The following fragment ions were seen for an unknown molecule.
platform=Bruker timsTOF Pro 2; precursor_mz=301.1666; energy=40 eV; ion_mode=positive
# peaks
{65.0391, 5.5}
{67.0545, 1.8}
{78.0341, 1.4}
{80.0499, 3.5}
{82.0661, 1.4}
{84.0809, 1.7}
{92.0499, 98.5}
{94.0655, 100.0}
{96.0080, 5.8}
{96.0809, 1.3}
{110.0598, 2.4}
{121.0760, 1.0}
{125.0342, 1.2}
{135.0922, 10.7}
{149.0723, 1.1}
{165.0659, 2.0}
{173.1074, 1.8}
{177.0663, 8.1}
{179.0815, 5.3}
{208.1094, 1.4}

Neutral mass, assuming [M+H]+: 301.1666 - 1.0073 = 300.1593 Da.
Taking C16H20N4O2 from the 25 candidates at 10 ppm (+2.3 ppm error, RDBE 9).
Fragment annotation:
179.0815 C9H11N2O2+, loss of C7H10N2
177.0663 C9H9N2O2+, loss of C7H12N2
135.0922 C8H11N2+, loss of C8H10N2O2
96.0080 C4H2NO2+, loss of C12H19N3
94.0655 C6H8N+, loss of C10H13N3O2
92.0499 C6H6N+, loss of C10H15N3O2
65.0391 C5H5+, loss of C11H16N4O2
Substructure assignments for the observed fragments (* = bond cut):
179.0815 *CC1CCN(C(=O)c2ccon2)C1
177.0663 *CC1CCN(C(=O)c2ccon2)C1
135.0922 *CN(C)Cc1cccnc1
96.0080 *C(=O)c1ccon1
Hence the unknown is C1CN(C(=O)c2ccon2)CC1CN(C)Cc1cccnc1, corresponding to C16H20N4O2.
